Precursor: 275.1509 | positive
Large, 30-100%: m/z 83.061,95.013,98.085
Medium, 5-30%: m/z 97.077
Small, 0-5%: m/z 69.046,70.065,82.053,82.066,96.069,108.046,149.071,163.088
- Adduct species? [M+H]+
- Assigned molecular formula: C14H18N4O2
- From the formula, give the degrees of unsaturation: 8
- What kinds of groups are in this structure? amide, tertiary amine, piperazine, furan, imidazole
- Report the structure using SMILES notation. CN1CCN(C(=O)c2ccco2)CC1c1nccn1C
- Instrument: Bruker timsTOF Pro 2
- Collision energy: 60 eV
- Collision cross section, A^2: 157.5
